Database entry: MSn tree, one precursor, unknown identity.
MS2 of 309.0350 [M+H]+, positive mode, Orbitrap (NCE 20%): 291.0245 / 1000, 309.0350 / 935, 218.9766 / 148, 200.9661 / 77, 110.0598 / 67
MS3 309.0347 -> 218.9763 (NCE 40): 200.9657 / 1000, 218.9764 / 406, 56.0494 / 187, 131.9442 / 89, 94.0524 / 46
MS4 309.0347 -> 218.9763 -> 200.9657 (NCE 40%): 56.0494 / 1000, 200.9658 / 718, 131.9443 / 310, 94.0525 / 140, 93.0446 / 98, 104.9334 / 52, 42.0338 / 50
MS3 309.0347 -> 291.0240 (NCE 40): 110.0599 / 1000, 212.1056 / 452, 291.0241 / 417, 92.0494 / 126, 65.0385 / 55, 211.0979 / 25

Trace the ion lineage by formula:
C12H14BrN4O+ -(H2O)-> C12H12BrN4+
formula	C12H13BrN4O
smiles	Cc1c(Br)c(C(=O)NCc2ccccn2)nn1C
